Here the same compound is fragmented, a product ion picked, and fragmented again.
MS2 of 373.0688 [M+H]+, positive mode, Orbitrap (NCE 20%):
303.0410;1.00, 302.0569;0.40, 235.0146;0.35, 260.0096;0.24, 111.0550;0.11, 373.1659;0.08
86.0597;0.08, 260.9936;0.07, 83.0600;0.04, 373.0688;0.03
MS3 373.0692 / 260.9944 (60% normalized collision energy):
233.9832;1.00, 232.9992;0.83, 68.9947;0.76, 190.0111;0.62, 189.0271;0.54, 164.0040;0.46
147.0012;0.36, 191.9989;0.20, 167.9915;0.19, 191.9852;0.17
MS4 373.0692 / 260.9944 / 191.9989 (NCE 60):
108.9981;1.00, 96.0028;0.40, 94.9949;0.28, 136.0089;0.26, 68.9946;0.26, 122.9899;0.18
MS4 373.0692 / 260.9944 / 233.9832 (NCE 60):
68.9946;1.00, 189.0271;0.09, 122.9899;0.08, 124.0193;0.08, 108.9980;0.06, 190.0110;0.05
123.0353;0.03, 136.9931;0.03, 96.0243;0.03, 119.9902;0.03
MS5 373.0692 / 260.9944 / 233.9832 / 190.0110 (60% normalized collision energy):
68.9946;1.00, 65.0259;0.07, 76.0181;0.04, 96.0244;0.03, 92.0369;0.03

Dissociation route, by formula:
C13H12F3N6O2S+, minus C4H8N4 gives C9H4F3N2O2S+, minus CF3 gives C8H4N2O2S+
C13H12F3N6O2S+, minus C4H8N4 gives C9H4F3N2O2S+, minus CHN gives C8H3F3NO2S+, minus CS gives C7H3F3NO2+
formula	C13H11F3N6O2S
smiles	C(CC(=O)Nc1nc2ccc(OC(F)(F)F)cc2s1)Cn1cnnn1
